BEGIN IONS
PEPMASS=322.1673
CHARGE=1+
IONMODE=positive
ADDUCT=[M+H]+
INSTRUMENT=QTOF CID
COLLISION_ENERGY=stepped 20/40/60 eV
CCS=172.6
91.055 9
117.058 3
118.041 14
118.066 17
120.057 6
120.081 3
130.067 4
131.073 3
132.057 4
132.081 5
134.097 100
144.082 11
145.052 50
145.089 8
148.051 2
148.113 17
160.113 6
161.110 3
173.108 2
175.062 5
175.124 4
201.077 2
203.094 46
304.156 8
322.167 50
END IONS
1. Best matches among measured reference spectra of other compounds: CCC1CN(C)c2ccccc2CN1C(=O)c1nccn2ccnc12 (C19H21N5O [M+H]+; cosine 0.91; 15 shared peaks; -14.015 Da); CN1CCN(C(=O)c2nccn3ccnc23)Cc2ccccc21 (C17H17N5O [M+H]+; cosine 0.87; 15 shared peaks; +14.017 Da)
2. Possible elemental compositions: C10H23F4N5S (-3.1 ppm), C18H19N5O (+3.3 ppm), C9H22F3N5O4 (-7.4 ppm); 24 CHNOPSFCl formulas within 10 ppm
3. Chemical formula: C18H19N5O
4. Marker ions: 91.055 = benzyl/tropylium
5. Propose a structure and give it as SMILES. n1ccn2ccnc2c1C(=O)N1Cc2ccccc2N(C)CC1C
